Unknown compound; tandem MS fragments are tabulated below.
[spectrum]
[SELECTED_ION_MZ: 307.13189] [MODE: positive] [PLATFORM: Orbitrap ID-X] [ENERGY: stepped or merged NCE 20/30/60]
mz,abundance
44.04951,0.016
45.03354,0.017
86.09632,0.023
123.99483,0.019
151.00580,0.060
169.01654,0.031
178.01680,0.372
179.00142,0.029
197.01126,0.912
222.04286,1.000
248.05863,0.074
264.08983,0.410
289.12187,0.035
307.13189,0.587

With [M+H]+ as the ion type, we get M = 307.13189 - 1.0073 = 306.1246.
formula_candidates=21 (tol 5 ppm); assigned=C15H19ClN4O; error=-0.4 ppm; rdbe=8
Fragment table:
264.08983 C13H15ClN3O+, loss of C2H5N
248.05863 C12H11ClN3O+, loss of C3H9N
222.04286 C10H9ClN3O+, loss of C5H11N
178.01680 C8H5ClN3+, loss of C7H15NO
151.00580 C7H4ClN2+, loss of C8H16N2O
Bond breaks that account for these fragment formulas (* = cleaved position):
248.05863 *CCN(CC*)C(=O)c1cn2cc(Cl)ccc2n1
151.00580 *c1cn2cc(Cl)ccc2n1
The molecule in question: 1-{6-CHLOROIMIDAZO[1,2-A]PYRIDINE-2-CARBONYL}-4-PROPYLPIPERAZINE (C15H19ClN4O), SMILES CCCN1CCN(C(=O)c2cn3cc(Cl)ccc3n2)CC1.
